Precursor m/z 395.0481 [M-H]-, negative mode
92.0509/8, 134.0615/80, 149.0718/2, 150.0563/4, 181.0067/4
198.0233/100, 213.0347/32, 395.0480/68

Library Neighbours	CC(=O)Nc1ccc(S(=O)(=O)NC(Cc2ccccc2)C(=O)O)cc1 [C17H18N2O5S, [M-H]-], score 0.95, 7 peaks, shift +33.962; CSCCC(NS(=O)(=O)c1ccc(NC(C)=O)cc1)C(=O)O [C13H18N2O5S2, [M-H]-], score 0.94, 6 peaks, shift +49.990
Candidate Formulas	C17H15Cl2FN4O2 (-0.6 ppm), C13H18FN2O7PS (-0.7 ppm), C8H17Cl2F2N8O2P (-0.9 ppm), C17H17ClN2O5S (+1.8 ppm), C11H12F4N8S2 (-2.2 ppm); 228 CHNOPSFCl formulas within 10 ppm
Formula	C17H17ClN2O5S
Groups	carboxylic acid, amide, sulfonamide, benzene ring, aryl chloride
Smiles	CC(=O)Nc1ccc(S(=O)(=O)NC(Cc2ccc(Cl)cc2)C(=O)O)cc1
Instrument	Bruker timsTOF Pro 2
Collision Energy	20/40/60 eV combined
Ccs	192.6
